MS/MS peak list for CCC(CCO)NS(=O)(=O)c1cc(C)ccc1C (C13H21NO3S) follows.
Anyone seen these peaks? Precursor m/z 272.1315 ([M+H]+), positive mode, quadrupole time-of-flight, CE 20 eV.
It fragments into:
ABUNDANT [30-100%]: m/z 105.070 169.033 186.059
LESS ABUNDANT [5-30%]: m/z 69.070 171.027 226.090
LOW ABUNDANCE [0-5%]: m/z 87.081 107.086 133.076 188.054 254.122
CCS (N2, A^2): 157.3
